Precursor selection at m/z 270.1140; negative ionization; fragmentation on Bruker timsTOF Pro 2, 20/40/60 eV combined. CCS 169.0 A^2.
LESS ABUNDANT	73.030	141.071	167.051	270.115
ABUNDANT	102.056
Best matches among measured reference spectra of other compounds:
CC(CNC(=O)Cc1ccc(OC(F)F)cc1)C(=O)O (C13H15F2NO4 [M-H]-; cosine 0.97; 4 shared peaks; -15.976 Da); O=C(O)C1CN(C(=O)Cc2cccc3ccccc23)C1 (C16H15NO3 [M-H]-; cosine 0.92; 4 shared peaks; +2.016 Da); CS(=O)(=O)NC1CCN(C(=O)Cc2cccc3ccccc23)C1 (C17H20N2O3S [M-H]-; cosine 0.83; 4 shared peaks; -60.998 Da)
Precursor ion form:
[M-H]-
Exact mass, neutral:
271.1208
Neutral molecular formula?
C16H17NO3
For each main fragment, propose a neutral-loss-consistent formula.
167.051 C12H7O-, 141.071 C11H9-, 102.056 C4H8NO2-, 73.030 C3H5O2-
Ring/double-bond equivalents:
9
Contained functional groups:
carboxylic acid, amide, benzene ring
Q: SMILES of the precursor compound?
CC(CNC(=O)Cc1cccc2ccccc12)C(=O)O
